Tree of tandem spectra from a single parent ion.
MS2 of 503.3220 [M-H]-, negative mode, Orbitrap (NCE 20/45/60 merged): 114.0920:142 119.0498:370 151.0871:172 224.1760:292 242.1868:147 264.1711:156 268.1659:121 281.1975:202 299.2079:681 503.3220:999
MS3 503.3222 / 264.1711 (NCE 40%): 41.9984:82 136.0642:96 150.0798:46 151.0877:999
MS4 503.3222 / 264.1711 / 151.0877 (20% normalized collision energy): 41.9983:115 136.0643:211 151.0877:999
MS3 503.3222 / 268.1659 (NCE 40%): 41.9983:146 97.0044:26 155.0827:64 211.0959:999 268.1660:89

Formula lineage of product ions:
C27H43N4O5-, minus C13H21NO3 gives C14H22N3O2-, minus C6H11NO gives C8H11N2O-
C27H43N4O5-, minus C14H21NO2 gives C13H22N3O3-
Formula	C27H44N4O5
Name	dihexa
Smiles	c1cc(CC(NC(=O)CCCCC)C(=O)NC(C(=O)NCCCCCC(N)=O)C(C)CC)ccc1O
